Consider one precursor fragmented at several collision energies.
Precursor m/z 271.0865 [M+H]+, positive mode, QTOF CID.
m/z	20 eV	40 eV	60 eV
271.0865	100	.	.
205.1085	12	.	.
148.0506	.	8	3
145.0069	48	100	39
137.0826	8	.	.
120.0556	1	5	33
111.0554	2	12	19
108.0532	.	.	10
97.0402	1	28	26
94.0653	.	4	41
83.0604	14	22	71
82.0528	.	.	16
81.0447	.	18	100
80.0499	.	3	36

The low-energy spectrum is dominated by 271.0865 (C10H15N4O3S+), the high-energy spectrum by 81.0447 (C4H5N2+).
1. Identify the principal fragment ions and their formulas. 145.0069 C4H5N2O2S+; 111.0554 C5H7N2O+; 94.0653 C6H8N+; 83.0604 C4H7N2+; 82.0528 C4H6N2+; 81.0447 C4H5N2+; 80.0499 C5H6N+
2. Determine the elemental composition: C10H14N4O3S
3. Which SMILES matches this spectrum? CC(C)c1cc(NS(=O)(=O)c2cnn(C)c2)no1
